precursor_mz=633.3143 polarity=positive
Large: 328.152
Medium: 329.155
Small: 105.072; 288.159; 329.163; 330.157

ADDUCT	[2M+Na]+
FORMULA	C17H23NO4
FRAGMENTS	328.152 C17H23NNaO4+
GROUPS	amide, alcohol, methoxy, benzene ring, morpholine
SMILES	C1(O)CCCC1C1COCCN1C(=O)c1cccc(OC)c1
NAME	2-[4-(3-methoxybenzoyl)morpholin-3-yl]cyclopentan-1-ol
INSTRUMENT	Bruker timsTOF Pro 2
COLLISION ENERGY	60 eV
CCS	248.3
